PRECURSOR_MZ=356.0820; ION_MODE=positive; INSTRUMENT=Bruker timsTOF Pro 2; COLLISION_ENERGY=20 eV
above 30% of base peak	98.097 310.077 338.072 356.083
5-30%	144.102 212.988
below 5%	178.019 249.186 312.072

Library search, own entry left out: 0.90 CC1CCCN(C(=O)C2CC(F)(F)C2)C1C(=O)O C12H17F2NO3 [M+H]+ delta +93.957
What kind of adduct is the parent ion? [M+H]+
Formulas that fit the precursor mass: C16H10F5N3O (+0.9 ppm), C17H19Cl2NO3 (+1.5 ppm), C14H20Cl2FNO4 (-1.7 ppm); 116 CHNOPSFCl formulas within 10 ppm
Suggest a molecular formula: C17H19Cl2NO3
Elemental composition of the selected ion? C17H20Cl2NO3+
Propose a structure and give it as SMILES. CC1(C(=O)O)CCCN(C(=O)C2CC2c2cc(Cl)cc(Cl)c2)C1
